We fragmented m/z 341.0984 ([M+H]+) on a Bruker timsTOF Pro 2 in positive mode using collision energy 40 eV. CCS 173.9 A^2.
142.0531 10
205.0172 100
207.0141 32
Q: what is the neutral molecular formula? C15H15ClF2N4O
Annotated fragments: 205.0172 C10H6ClN2O+
Structure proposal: O=C(c1ccn(-c2ccccc2Cl)n1)N1CCNCC1C(F)F
